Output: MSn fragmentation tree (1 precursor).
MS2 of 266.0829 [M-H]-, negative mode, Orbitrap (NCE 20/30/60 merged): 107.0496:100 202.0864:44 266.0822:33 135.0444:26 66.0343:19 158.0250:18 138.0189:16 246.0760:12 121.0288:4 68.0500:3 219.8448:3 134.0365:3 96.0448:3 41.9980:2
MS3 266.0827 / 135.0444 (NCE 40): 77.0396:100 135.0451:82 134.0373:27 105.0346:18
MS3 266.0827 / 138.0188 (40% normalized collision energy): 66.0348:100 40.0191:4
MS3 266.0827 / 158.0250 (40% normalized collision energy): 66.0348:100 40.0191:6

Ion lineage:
C13H13FNO4-, minus C5H6FNO2 gives C8H7O2-
C13H13FNO4-, minus C7H9FO gives C6H4NO3-
C13H13FNO4-, minus C4H9FO2 gives C9H4NO2-
Predicted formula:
C13H14FNO4
Predicted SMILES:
c1ccc(COC(=O)N2CC(F)CC2C(=O)O)cc1
